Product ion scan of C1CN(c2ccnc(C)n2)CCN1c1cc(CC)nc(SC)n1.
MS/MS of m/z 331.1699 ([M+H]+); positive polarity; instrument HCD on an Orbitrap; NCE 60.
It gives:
222.1062 100
162.1026 67
176.1183 38
136.0869 29
196.0903 26
93.0446 12
206.0748 10
109.0760 9
207.0826 8
95.0603 8
150.1025 7
153.0480 5
128.0506 4
148.0869 4
189.1260 4
169.0795 4
188.1181 4
161.0947 3
192.0591 3
68.0494 3
